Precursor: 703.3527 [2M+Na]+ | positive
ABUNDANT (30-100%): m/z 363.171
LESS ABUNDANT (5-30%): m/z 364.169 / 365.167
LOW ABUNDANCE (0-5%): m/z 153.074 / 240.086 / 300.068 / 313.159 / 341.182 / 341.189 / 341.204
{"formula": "C17H28N2O3S", "fragments": "363.171 C17H28N2NaO3S+", "instrument": "Bruker timsTOF Pro 2", "collision_energy": "60 eV", "ccs": "255.8"}
